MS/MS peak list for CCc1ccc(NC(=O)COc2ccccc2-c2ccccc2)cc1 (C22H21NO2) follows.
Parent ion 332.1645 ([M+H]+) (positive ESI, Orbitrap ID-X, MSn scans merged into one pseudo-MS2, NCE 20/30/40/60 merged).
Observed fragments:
332.1642 294
183.0802 934
165.0698 525
163.0542 231
155.0853 999
153.0697 242
134.0962 285
134.0598 132
128.0619 173
122.0962 342
115.0541 177
106.0649 151
